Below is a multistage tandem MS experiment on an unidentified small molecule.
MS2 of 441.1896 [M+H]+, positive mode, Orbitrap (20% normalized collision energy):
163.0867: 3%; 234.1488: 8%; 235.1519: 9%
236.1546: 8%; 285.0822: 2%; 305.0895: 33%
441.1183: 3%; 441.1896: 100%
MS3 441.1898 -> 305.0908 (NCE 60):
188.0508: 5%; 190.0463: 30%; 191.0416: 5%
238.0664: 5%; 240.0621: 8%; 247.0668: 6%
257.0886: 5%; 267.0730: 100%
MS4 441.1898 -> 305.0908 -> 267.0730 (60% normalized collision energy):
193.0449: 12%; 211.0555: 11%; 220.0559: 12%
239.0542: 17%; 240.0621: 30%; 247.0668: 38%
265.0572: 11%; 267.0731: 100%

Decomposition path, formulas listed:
C24H24F3N4O+ -(C8H12N2)-> C16H12F3N2O+ -(FH3O)-> C16H9F2N2+
Q: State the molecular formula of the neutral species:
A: C24H23F3N4O
Q: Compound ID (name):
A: Nav1.1 activator 1
Q: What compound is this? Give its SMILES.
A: C1CC(F)CN1c1nccc(-c2cc(F)ccc2F)c1C(=O)Nc1ccc(C(C)C)nc1
